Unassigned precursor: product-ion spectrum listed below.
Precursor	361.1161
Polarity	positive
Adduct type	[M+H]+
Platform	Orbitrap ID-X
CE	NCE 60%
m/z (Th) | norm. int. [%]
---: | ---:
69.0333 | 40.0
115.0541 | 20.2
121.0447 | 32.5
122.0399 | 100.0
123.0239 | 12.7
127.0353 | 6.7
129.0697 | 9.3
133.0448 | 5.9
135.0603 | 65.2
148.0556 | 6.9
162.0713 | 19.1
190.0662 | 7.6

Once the [M+H]+ adduct is accounted for, M = 361.1161 - 1.0073 = 360.1088 Da.
Note: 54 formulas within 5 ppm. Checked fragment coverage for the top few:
C14H21FN4O2S2 -0.5 ppm, 100%
C19H15F3N2O2 +0.7 ppm, 100%
C14H13FN8O3 -1.8 ppm, 98%
C13H17FN4O7 +1.9 ppm, 100%
C16H16F4N2O3 -2.4 ppm, 100%
Coverage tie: C19H15F3N2O2 and C13H17FN4O7. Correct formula C19H15F3N2O2, mass error +0.7 ppm, RDBE 12.
Fragments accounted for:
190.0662 C11H9FNO+, loss of C8H7F2NO
162.0713 C10H9FN+, loss of C9H7F2NO2
148.0556 C9H7FN+, loss of C10H9F2NO2
122.0399 C7H5FN+, loss of C12H11F2NO2
121.0447 C8H6F+, loss of C11H10F2N2O2
Fragments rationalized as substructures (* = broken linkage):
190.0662 *CCc1coc(-c2ccc(F)cc2)n1
Top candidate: 2,2-difluoro-N-{2-[2-(4-fluorophenyl)-1,3-oxazol-4-yl]ethyl}-2-phenylacetamide, C19H15F3N2O2, SMILES c1(C(F)(F)C(=O)NCCc2coc(-c3ccc(F)cc3)n2)ccccc1
